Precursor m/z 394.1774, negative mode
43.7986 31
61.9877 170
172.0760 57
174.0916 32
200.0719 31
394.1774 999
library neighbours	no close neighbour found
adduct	[M-H]-
neutral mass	395.1845
formula	C22H25N3O4
fragments	200.0719 C12H10NO2-; 172.0760 C11H10NO-
smiles	O=C(NC1CCN(C(=O)c2ccoc2)CC1)C1CCCN1C(=O)c1ccccc1
instrument	Orbitrap ID-X
collision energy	20% (normalized)
